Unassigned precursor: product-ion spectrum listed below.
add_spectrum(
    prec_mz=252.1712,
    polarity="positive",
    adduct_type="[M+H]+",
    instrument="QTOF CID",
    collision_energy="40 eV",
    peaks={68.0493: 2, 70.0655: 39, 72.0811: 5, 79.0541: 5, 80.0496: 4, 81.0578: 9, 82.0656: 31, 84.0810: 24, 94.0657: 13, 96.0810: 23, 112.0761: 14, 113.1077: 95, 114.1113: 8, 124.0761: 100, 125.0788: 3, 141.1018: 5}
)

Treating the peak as [M+H]+ leaves a neutral of 252.1712 - 1.0073 = 251.1639 Da.
Candidates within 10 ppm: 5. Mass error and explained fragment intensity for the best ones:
C13H21N3O2 +2.2 ppm, 95%
C10H22FN3O3 -2.4 ppm, 43%
C11H26NO3P -4.4 ppm, 18%
C12H26ClNO2 -5.1 ppm, 1%
C8H22ClN7 +5.6 ppm, 43%
Final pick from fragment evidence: C13H21N3O2, at +2.2 ppm, RDBE 5.
How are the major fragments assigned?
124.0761 C7H10NO+, loss of C6H12N2O
113.1077 C6H13N2+, loss of C7H9NO2
112.0761 C6H10NO+, loss of C7H12N2O
96.0810 C6H10N+, loss of C7H12N2O2
94.0657 C6H8N+, loss of C7H14N2O2
84.0810 C5H10N+, loss of C8H12N2O2
82.0656 C5H8N+, loss of C8H14N2O2
81.0578 C5H7N+, loss of C8H15N2O2
70.0655 C4H8N+, loss of C9H14N2O2
Fragment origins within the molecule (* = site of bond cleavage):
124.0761 *Cc1ncc(C(C)C)o1
112.0761 *c1ncc(C(C)C)o1
The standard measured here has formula C13H21N3O2 and structure CC(C)c1cnc(CN2CCCNC(=O)C2C)o1.
